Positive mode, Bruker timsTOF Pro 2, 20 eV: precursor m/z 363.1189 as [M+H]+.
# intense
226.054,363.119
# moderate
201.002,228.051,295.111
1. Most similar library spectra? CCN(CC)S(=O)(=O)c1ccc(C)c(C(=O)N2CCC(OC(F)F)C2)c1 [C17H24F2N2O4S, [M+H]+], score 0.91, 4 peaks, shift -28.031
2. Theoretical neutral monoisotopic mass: 362.1112
3. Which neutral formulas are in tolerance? C15H20F2N2O4S (+1.2 ppm), C10H18N8O5S (-1.3 ppm), C12H27ClN2O4S2 (+4.3 ppm), C13H20ClFN6OS (+6.7 ppm); 117 CHNOPSFCl formulas within 10 ppm
4. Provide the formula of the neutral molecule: C15H20F2N2O4S
5. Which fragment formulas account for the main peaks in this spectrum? 295.111 C14H19N2O3S+
6. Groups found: amide; sulfonamide; benzene ring; pyrrolidine
7. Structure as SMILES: O(C(F)F)C1CCN(C(=O)c2cc(S(=O)(=O)NCC)ccc2C)C1
